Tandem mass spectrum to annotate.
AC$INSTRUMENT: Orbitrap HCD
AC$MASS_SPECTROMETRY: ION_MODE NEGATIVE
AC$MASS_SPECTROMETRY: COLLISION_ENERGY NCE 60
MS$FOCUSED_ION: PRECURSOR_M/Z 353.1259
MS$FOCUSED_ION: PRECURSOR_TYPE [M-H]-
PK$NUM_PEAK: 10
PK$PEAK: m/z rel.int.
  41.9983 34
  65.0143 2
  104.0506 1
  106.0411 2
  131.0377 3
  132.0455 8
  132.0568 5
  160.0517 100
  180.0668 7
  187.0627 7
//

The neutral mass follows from [M-H]- as 353.1259 + 1.0073 = 354.1332 Da.
Considering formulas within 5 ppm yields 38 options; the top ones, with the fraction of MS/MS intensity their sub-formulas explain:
C11H18N10O2S -0.9 ppm, 100%
C18H18N4O4 +1.0 ppm, 100%
C15H19FN4O5 -2.2 ppm, 100%
C13H19ClN8O2 +3.5 ppm, 100%
C12H19N8O3P +4.0 ppm, 100%
Result: C18H18N4O4 (+1.0 ppm, RDBE 12). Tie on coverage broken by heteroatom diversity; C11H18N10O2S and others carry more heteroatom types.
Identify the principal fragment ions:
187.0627 C9H7N4O-, loss of C9H10O3
180.0668 C9H10NO3-, loss of C9H7N3O
160.0517 C8H6N3O-, loss of C10H11NO3
132.0568 C7H6N3-, loss of C11H11NO4
132.0455 C8H6NO-, loss of C10H11N3O3
131.0377 C8H5NO-, loss of C10H12N3O3
41.9983 CNO-, loss of C17H17N3O3; cyanate
Candidate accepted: COc1cc(OC)cc(C(=O)N2CCc3nc4cc[nH]n4c(=O)c3C2)c1, C18H18N4O4.
Some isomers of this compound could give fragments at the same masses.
